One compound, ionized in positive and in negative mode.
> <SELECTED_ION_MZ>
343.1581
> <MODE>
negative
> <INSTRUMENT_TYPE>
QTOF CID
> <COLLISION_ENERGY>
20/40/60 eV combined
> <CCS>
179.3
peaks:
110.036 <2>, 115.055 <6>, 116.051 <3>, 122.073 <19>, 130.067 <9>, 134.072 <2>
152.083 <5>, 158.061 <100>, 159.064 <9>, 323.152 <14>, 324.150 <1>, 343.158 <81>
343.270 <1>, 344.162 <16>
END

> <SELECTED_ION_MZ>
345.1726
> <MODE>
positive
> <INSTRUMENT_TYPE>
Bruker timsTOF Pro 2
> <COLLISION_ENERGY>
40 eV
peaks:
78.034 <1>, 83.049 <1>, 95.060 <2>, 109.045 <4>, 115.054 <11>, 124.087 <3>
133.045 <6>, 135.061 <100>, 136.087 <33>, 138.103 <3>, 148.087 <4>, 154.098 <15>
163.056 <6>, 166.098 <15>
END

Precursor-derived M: 344.1654 from 343.1581 as [M-H]-, 344.1653 from 345.1726 as [M+H]+.
formula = C18H21FN4O2
fragments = from the [M+H]+ precursor, 166.098 C8H12N3O+; 136.087 C7H10N3+; 135.061 C9H8F+; 133.045 C9H6F+; 115.054 C9H7+
smiles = c1ccc(F)c(C2(C(=O)NCC3CCOC3c3nnc(C)[nH]3)CC2)c1
